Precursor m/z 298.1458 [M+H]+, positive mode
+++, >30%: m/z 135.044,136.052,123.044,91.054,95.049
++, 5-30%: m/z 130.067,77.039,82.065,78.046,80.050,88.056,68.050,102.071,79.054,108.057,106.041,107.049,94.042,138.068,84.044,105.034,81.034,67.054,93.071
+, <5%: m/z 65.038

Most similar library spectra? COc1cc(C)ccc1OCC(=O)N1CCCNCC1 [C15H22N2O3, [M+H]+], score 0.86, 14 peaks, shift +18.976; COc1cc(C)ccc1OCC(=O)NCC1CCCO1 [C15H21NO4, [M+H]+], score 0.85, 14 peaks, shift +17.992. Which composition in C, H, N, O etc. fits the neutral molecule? C15H20FNO4. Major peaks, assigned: 136.052 C8H8O2+, 135.044 C8H7O2+, 130.067 C6H9FNO+, 123.044 C7H7O2+, 95.049 C6H7O+, 91.054 C7H7+, 82.065 C5H8N+, 77.039 C6H5+. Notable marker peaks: 77.039 = phenyl. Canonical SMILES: COc1cc(C)ccc1OCC(=O)N1CC(F)CC1CO. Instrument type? Bruker timsTOF Pro 2. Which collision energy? 60 eV. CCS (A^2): 167.8.
